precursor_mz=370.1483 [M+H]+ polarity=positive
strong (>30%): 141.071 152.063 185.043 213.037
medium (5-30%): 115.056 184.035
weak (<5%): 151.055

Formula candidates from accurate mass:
C18H24FNO4S (0.0 ppm), C10H20FN7O7 (+0.5 ppm), C21H23NO3S (+3.1 ppm), C16H27ClF2NO2P (-7.0 ppm); 80 CHNOPSFCl formulas within 10 ppm
Which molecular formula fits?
C21H23NO3S
Moieties:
ester, amide, benzene ring, piperidine, thiophene
Structure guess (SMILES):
CCOC(=O)C1CCCN(C(=O)c2cc3c(s2)-c2ccccc2CC3)C1
Instrument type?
Bruker timsTOF Pro 2
Energy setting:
60 eV
